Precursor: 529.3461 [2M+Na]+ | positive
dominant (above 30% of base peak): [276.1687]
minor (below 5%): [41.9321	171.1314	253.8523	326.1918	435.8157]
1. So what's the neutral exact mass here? 253.1790
2. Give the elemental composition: C13H23N3O2
3. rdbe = 4
4. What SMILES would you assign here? CCN1CCN(C(=O)C2CC(C)CC(=O)N2)CC1
5. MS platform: Bruker timsTOF Pro 2
6. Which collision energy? 40 eV
7. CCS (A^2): 293.9
